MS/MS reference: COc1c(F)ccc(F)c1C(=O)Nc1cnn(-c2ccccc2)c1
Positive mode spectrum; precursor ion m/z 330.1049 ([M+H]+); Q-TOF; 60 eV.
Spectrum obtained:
95.030:8[C6H4F+] 99.004:2[C5HF2+] 100.012:9 104.050:3 113.020:7[C6H3F2+] 115.036:5[C6H5F2+] 128.007:39 135.044:2[C8H7O2+] 156.002:100 171.026:29[C8H5F2O2+]
CCS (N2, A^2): 178.4
